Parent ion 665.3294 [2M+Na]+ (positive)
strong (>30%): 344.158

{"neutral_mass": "321.1689", "formula": "C16H23N3O4", "instrument": "Bruker timsTOF Pro 2", "collision_energy": "20 eV", "ccs": "246.5"}
